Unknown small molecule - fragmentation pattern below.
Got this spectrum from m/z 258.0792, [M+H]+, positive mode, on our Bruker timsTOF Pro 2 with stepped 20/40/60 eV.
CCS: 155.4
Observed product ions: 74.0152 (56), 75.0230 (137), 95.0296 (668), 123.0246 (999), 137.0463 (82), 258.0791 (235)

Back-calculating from [M+H]+, 258.0792 - 1.0073 yields a neutral mass of 257.0719 Da.
Of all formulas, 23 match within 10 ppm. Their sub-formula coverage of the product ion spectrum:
C9H9F2N5O2 -2.0 ppm, 100%
C12H8FN5O +2.5 ppm, 100%
C12H16FNS2 +4.3 ppm, 100%
C11H12FNO5 +7.7 ppm, 100%
The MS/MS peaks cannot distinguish C12H8FN5O from C9H9F2N5O2. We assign C12H8FN5O (+2.5 ppm error, RDBE 11).
Fragment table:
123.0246 C7H4FO+, loss of C5H5N5
95.0296 C6H4F+, loss of C6H5N5O
75.0230 C6H3+, loss of C6H6FN5O
Here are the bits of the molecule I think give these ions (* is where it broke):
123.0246 *C(=O)c1ccc(F)cc1
95.0296 *c1ccc(F)cc1
75.0230 *c1ccc(*)cc1
The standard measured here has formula C12H8FN5O and structure O=C(Nc1ccnc2ncnn12)c1ccc(F)cc1.
